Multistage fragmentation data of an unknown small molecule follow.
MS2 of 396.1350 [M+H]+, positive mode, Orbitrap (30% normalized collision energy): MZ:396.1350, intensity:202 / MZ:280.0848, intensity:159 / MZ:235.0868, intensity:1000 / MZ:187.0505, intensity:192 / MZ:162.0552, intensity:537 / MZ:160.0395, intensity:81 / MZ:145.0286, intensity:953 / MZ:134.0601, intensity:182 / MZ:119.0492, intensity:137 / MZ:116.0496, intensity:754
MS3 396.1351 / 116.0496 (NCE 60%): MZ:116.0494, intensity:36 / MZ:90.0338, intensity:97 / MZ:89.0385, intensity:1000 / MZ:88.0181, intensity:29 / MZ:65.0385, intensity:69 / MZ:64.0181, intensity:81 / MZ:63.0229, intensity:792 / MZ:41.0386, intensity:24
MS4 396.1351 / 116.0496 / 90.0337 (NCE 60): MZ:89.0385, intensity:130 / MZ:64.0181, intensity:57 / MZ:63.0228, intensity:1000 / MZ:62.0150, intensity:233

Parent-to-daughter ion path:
C24H18N3O3+, minus C16H12N2O3 gives C8H6N+, minus C2H2 gives C6H4N+
1. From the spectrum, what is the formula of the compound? C24H17N3O3
2. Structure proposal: c1cc(C=NNC(=O)c2cc3ccccc3o2)ccc1OCc1ccccc1C#N
3. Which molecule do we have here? N'-[(E)-{4-[(2-cyanobenzyl)oxy]phenyl}methylidene]-1-benzofuran-2-carbohydrazide
